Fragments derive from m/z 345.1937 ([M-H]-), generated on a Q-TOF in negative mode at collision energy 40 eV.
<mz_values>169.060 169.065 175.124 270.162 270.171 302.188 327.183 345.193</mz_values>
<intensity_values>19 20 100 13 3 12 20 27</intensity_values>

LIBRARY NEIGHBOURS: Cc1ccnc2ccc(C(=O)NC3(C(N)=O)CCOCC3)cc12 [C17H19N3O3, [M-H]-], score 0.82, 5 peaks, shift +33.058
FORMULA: C18H26N4O3
SMILES: O=C(N)C1(NC(=O)c2ccnc(N3CCCC(C)C3)c2)CCOCC1
NAME: N-(4-carbamoyloxan-4-yl)-2-(3-methylpiperidin-1-yl)pyridine-4-carboxamide
